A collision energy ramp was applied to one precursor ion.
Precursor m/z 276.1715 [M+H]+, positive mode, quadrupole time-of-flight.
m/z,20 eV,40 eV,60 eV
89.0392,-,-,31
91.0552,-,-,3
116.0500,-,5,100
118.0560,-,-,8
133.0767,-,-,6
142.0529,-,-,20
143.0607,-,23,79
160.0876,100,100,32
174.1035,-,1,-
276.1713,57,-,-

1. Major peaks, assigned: 160.0876 C9H10N3+; 143.0607 C9H7N2+; 142.0529 C9H6N2+
2. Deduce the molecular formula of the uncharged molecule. C15H21N3O2
3. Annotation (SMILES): COCC(C)(CCO)Nc1ncnc2c(C)cccc12
